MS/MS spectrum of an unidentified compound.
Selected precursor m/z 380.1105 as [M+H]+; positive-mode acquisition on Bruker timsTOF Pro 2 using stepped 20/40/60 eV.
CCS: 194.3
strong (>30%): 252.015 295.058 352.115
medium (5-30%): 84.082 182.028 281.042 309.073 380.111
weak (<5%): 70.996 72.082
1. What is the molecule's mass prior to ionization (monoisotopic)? 379.1024
2. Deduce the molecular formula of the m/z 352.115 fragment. C16H22N3O2S2+
3. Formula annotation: C17H21N3O3S2
4. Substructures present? lactam, sulfone, tertiary amine, benzene ring, thiazole
5. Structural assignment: CC1C(=O)NCCCN1Cc1csc(-c2ccc(S(C)(=O)=O)cc2)n1
